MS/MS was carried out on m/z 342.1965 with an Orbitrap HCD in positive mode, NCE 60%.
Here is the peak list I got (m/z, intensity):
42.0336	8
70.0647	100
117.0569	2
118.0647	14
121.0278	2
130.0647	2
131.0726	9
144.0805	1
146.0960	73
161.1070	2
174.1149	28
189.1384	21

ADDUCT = [M+H]+
FORMULA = C20H24FN3O
SMILES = Cc1ccccc1N1CCN(CCC(=O)Nc2ccc(F)cc2)CC1
NAME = N-(4-fluorophenyl)-3-[4-(2-methylphenyl)piperazin-1-yl]propanamide
